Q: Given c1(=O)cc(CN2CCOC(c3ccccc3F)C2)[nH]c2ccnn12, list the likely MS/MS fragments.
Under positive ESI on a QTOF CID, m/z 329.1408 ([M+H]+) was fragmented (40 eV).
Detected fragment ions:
# m/z  INTENSITY (%)  Ion
84.056  10.0
109.048  8.9
110.072  8.8
120.056  63.9
123.057  100.0
146.072  9.5
147.066  20.5  C7H7N4+
148.055  51.9  C9H7FN+
150.073  80.7  C9H9FN+
163.099  25.1
164.087  24.9  C10H11FN+
174.070  10.6  C11H9FN+
181.091  11.5
191.094  51.9
194.098  31.2  C11H13FNO+
240.094  10.5
CCS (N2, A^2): 177.5
